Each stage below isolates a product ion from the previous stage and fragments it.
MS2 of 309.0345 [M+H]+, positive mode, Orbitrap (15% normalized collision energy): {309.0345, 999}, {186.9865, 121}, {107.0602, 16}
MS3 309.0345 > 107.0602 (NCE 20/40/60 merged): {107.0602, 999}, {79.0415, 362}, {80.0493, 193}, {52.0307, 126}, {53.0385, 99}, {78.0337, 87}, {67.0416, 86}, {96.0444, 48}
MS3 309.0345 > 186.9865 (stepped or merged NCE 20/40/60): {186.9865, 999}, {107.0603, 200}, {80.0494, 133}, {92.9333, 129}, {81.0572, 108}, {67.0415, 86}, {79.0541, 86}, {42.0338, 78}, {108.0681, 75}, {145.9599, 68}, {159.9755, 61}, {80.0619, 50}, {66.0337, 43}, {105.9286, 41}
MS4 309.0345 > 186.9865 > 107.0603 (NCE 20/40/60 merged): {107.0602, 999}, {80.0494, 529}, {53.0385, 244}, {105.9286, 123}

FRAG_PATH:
C12H14BrN4O+ -(C6H7BrN2O)-> C6H7N2+
C12H14BrN4O+ -(C6H6N2O)-> C6H8BrN2+ -(BrH)-> C6H7N2+
1. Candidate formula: C12H13BrN4O
2. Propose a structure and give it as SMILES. Cc1nn(CC(=O)Nc2cccnc2)c(C)c1Br
